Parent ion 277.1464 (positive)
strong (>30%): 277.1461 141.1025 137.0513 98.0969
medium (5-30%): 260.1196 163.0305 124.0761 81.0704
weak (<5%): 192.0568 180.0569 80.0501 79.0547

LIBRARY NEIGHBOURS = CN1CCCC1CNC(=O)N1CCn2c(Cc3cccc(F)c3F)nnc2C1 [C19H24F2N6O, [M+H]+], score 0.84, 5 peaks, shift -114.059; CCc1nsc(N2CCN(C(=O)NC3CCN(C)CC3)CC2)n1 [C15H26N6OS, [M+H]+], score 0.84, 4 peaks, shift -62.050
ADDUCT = [M+H]+
FORMULA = C14H17FN4O
PRECURSOR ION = C14H18FN4O+
FRAGMENTS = 260.1196 C14H15FN3O+, 137.0513 C7H6FN2+, 98.0969 C6H12N+
NEUTRAL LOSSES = H3N (ammonia) to 260.1196
SMILES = NC1CCC(CNc2nc(-c3ccc(F)cc3)no2)C1
NAME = rac-N-{[(1R,3S)-3-aminocyclopentyl]methyl}-3-(4-fluorophenyl)-1,2,4-oxadiazol-5-amine
INSTRUMENT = Bruker timsTOF Pro 2
COLLISION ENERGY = 20 eV
CCS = 166.5
